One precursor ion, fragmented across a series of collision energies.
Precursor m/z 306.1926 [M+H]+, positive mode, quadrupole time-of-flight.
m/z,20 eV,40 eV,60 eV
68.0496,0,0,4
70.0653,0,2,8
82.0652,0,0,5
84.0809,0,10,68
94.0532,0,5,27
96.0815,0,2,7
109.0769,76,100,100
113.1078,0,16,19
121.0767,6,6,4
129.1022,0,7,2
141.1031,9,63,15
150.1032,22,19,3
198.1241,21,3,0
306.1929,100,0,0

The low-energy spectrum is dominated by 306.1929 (C15H24N5O2+), the high-energy spectrum by 109.0769 (C6H9N2+).
Best-fit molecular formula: C15H23N5O2
Propose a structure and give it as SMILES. Cn1cnc2c1CCN(CC(=O)NC1CCCCNC1=O)C2
